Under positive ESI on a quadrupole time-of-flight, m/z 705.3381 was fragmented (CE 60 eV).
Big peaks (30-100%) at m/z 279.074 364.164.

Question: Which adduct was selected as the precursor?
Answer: [2M+Na]+
Question: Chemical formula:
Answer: C19H23N3O3
Question: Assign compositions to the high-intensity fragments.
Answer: 364.164 C19H23N3NaO3+; 279.074 C14H12N2NaO3+
Question: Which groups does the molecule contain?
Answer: amide; urea; benzene ring; furan
Question: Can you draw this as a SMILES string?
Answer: C1CC(N(C)C(=O)NCc2cccc(C(=O)NCc3ccco3)c2)C1
